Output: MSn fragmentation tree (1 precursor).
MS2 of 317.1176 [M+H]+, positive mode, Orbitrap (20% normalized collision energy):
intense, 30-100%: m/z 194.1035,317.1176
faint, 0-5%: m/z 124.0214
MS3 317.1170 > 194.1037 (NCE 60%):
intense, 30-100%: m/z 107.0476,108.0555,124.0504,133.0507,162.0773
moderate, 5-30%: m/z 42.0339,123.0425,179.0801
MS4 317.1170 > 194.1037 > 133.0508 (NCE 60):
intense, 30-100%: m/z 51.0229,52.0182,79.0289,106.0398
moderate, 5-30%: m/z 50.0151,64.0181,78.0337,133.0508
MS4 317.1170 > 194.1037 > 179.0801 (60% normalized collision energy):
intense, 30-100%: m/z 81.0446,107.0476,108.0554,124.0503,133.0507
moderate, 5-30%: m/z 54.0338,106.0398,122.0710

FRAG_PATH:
C14H17N6OS+ -(C6H5NS)-> C8H12N5O+ -(C2H7NO)-> C6H5N4+
C14H17N6OS+ -(C6H5NS)-> C8H12N5O+ -(CH3)-> C7H9N5O+
Q: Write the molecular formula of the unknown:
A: C14H16N6OS
Q: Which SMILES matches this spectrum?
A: n1nc(-c2cn(C)nc2OC)n(C)c1SCc1ccccn1
